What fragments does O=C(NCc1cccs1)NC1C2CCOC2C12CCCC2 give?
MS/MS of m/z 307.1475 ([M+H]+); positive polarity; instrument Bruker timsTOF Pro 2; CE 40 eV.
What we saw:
79.0556 / 9%
81.0712 / 7%
83.0504 / 17%
91.0554 / 9%
93.0710 / 4%
95.0865 / 3%
97.0119 / 100%
105.0711 / 9%
107.0865 / 6%
109.0653 / 5%
133.1024 / 5%
151.1125 / 17%
CCS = 169.4
